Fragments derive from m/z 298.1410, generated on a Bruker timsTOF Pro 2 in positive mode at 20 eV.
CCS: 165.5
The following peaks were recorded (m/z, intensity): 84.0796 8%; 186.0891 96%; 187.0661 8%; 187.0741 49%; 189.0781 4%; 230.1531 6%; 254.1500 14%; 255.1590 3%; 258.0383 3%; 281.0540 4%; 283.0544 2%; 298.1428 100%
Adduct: [M+Na]+
Formula: C16H21NO3
Smiles: CC(Cc1ccccc1)C(=O)NC(C)(C(=O)O)C1CC1
